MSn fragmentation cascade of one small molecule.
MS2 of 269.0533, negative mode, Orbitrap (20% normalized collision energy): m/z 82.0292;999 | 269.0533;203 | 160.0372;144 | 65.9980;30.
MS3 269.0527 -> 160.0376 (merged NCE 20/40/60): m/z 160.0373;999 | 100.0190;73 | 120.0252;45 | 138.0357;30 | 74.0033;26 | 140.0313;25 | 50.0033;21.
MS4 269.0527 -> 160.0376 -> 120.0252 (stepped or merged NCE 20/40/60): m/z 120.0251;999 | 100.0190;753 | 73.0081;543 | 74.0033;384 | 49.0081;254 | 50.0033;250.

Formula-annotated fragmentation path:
C12H8F3N2O2- -(C5H3NO2)-> C7H5F3N- -(F2H2)-> C7H3FN-
Adduct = [M-H]-
Formula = C12H9F3N2O2
Class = Anilides
Name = leflunomide
Smiles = Cc1oncc1C(=O)Nc1ccc(C(F)(F)F)cc1
